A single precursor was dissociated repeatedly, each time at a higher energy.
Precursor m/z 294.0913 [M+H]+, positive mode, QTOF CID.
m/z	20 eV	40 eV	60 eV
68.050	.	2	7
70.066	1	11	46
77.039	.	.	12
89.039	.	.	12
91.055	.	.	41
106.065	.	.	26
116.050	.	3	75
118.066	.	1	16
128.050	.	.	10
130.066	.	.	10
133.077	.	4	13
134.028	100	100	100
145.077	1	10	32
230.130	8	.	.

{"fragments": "145.077 C9H9N2+; 134.028 C4H8NO2S+; 133.077 C8H9N2+; 91.055 C7H7+; 89.039 C7H5+; 77.039 C6H5+; 70.066 C4H8N+", "formula": "C13H15N3O3S", "smiles": "Cc1ccccc1-c1noc(CN2CCCS2(=O)=O)n1", "name": "2-{[3-(2-methylphenyl)-1,2,4-oxadiazol-5-yl]methyl}-1lambda6,2-thiazolidine-1,1-dione"}
